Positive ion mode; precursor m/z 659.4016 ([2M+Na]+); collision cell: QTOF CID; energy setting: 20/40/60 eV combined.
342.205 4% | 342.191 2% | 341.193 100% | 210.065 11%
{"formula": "C17H26N4O2", "rdbe": "7", "groups": "methoxy; urea; pyridine; imidazole", "name": "3-(2-methoxy-3,3-dimethylbutyl)-1-({5-methylimidazo[1,2-a]pyridin-2-yl}methyl)urea", "smiles": "COC(CNC(=O)NCc1cn2c(C)cccc2n1)C(C)(C)C"}
